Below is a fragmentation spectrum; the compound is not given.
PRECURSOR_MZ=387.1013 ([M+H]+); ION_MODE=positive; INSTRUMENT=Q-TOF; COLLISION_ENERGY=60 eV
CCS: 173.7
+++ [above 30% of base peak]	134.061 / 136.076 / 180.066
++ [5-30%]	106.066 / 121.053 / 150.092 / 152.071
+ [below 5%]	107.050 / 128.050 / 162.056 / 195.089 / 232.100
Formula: C19H18N2O5S
Smiles: COc1ccc(CCC(=O)O)cc1NS(=O)(=O)c1cccc2cccnc12
